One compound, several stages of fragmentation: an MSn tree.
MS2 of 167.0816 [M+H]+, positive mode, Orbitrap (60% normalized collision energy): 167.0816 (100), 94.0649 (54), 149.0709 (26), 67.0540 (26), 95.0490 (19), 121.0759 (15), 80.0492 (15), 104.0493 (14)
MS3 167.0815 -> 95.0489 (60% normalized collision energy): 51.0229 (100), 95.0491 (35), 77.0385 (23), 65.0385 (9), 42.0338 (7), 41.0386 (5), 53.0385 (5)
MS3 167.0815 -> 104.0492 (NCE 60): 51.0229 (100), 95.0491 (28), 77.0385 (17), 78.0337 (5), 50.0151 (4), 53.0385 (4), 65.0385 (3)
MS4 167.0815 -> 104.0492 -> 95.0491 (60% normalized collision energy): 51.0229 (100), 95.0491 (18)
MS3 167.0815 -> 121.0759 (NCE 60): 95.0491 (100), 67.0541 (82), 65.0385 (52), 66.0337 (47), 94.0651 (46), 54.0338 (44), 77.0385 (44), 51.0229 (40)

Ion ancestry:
C8H11N2O2+ -(CH5NO2)-> C7H6N+
C8H11N2O2+ -(CH2O2)-> C7H9N2+
Assigned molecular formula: C8H10N2O2
Q: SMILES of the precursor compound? O=C(O)c1ncn2c1CCCC2
